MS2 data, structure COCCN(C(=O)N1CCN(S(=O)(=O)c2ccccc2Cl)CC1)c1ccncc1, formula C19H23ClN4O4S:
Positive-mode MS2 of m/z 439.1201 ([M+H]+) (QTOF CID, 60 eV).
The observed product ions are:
75.024:6[C6H3+] 83.061:3[C4H7N2+] 93.035:3 93.058:2 107.061:3 108.068:3[C6H8N2+] 110.072:3 111.000:100[C6H4Cl+] 119.060:3[C7H7N2+] 121.040:6[C6H5N2O+] 121.077:4[C7H9N2+] 139.006:23 158.967:4[C6H4ClOS+] 174.962:17[C6H4ClO2S+]
